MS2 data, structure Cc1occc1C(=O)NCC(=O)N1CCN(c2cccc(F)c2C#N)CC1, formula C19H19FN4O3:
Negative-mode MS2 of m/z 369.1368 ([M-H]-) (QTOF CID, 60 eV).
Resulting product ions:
above 30% of base peak | 135.036
5-30% | 81.037, 108.046, 115.031, 120.025
below 5% | 94.030, 118.032, 134.040
